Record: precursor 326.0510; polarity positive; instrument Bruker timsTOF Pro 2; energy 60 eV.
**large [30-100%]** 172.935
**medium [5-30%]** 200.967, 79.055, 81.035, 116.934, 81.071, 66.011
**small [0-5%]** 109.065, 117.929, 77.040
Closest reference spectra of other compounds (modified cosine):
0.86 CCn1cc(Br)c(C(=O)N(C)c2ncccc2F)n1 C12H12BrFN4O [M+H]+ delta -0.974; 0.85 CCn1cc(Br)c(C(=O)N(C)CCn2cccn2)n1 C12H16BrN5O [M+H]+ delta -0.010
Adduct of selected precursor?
[M+H]+
From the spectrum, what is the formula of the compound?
C13H16BrN3O2
What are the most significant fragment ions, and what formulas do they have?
200.967 C6H6BrN2O+; 172.935 C4H2BrN2O+; 79.055 C6H7+
Report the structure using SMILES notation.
O=C(NC(C)Cc1ccco1)c1nn(CC)cc1Br
Compound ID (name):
4-bromo-1-ethyl-N-[1-(furan-2-yl)propan-2-yl]-1H-pyrazole-3-carboxamide
